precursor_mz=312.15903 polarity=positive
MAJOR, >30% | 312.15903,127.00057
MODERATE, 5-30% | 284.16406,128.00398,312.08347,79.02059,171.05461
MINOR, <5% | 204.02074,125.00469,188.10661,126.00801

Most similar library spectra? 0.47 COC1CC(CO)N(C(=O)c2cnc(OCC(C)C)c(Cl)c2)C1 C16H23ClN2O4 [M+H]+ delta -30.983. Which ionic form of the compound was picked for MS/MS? [M+H-H2O]+. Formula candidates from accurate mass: C11H27N3O6S (+0.8 ppm), C19H23NO4 (-1.2 ppm), C12H29ClN3O3P (-3.6 ppm); 20 CHNOPSFCl formulas within 5 ppm. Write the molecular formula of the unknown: C19H23NO4. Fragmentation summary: 284.16406 C18H22NO2+. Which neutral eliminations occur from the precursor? CO (carbon monoxide) to 284.16406. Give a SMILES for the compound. C(=O)(O)CC(C)(C)CC(=O)Nc1ccc2oc3c(c2c1)CCCC3. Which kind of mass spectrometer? Orbitrap ID-X. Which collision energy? NCE 20%.
